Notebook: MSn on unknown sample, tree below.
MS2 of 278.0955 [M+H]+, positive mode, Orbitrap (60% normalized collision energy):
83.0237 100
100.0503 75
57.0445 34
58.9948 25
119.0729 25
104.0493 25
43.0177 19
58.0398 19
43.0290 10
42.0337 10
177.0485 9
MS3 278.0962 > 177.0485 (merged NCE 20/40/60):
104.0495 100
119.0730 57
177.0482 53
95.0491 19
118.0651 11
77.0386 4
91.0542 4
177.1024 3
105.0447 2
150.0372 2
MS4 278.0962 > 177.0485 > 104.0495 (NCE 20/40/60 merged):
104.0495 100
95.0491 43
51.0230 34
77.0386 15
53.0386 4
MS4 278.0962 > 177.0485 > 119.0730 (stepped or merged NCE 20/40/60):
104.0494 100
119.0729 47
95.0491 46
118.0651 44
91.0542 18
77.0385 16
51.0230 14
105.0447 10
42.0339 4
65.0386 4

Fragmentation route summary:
C13H16N3O2S+ -(C4H7NO2)-> C9H9N2S+ -(CNS)-> C8H9N+
What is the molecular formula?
C13H15N3O2S
Identify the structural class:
Benzenoids > Benzene and substituted derivatives
Structural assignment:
CC(=O)NC1=NN(C(C)=O)C(C)(c2ccccc2)S1
